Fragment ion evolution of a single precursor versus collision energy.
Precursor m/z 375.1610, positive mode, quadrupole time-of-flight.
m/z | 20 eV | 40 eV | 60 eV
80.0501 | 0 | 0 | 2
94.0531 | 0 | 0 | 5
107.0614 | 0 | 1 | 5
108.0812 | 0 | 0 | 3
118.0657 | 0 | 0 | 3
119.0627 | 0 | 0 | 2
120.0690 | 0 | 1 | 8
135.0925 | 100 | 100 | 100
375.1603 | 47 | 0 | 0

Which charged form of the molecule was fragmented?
[M+H]+
Fragmentation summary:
135.0925 C8H11N2+
What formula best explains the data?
C17H22N6O2S
Give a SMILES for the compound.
Cc1nn(C)c2ncc(S(=O)(=O)N(C)Cc3cn4c(n3)CCCC4)cc12
